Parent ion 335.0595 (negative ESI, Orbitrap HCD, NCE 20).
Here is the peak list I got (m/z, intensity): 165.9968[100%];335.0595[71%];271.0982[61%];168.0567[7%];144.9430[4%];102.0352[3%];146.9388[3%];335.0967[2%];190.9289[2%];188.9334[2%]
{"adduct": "[M-H]-", "formula": "C17H12N4O2S", "class": "Benzenoids > Benzene and substituted derivatives > Sulfanilides", "smiles": "Cc1ccc(NS(=O)(=O)c2cccc(C#N)c2)c2[nH]cc(C#N)c12"}
